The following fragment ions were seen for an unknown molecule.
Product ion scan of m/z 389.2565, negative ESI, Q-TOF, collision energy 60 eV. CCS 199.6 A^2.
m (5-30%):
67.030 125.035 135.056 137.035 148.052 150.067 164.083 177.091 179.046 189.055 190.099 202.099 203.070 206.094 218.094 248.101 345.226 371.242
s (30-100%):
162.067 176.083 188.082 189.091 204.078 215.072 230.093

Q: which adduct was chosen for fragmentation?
[M-H]-
What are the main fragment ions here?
230.093 C12H12N3O2-; 204.078 C10H10N3O2-; 188.082 C10H10N3O-; 176.083 C9H10N3O-; 162.067 C8H8N3O-
Molecular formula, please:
C21H34N4O3
Proposed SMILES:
CCCC1(C)CCCN(C(=O)CCc2c(C)nc(N3CCOCC3)[nH]c2=O)C1
